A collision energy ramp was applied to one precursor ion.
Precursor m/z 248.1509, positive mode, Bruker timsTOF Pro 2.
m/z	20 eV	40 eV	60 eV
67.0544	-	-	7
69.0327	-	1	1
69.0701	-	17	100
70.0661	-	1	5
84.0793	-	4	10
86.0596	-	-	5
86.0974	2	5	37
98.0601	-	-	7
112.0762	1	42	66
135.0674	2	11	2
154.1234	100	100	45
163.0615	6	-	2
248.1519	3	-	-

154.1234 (C9H16NO+) is most intense at low collision energy but is overtaken by 69.0701 (C5H9+) at high collision energy.
Question: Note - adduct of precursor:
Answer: [M+H]+
Question: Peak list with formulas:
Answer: 154.1234 C9H16NO+, 135.0674 C6H7N4+, 112.0762 C6H10NO+, 86.0974 C5H12N+, 69.0701 C5H9+
Question: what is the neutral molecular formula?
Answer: C12H17N5O
Question: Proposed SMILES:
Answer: N#Cc1ncn(CCCC(=O)N2CCCCC2)n1
